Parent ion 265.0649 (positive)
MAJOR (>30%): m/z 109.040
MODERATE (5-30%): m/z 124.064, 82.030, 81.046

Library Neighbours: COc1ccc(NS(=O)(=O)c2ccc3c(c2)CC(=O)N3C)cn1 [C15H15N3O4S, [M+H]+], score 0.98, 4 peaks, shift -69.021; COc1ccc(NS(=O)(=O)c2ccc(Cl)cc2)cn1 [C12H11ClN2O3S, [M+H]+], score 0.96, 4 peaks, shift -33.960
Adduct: [M+H]+
Candidate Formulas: C12H12N2O3S (+2.9 ppm), C9H10F6O2 (-3.3 ppm), C5H12F3N4O3P (-8.7 ppm); 41 CHNOPSFCl formulas within 10 ppm
Formula: C12H12N2O3S
Smiles: COc1ccc(NS(=O)(=O)c2ccccc2)cn1
Instrument: Bruker timsTOF Pro 2
Collision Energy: 40 eV
Ccs: 157.8
